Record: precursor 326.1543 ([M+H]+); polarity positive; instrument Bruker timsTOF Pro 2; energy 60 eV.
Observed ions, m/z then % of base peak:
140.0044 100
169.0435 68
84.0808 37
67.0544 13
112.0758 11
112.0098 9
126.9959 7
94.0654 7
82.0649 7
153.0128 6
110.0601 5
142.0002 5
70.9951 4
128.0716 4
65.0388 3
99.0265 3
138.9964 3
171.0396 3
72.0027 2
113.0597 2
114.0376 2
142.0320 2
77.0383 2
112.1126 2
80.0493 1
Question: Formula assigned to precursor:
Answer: C15H24N3O3S+
Question: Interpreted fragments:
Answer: 169.0435 C7H9N2OS+; 140.0044 C5H4N2OS+; 84.0808 C5H10N+
Question: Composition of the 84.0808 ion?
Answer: C5H10N+
Question: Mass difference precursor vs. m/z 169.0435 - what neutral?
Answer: C8H15NO2
Question: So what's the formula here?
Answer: C15H23N3O3S
Question: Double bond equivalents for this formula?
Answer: 6
Question: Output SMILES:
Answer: CCCc1csc(NC(=O)N2CCC(C(=O)OCC)CC2)n1
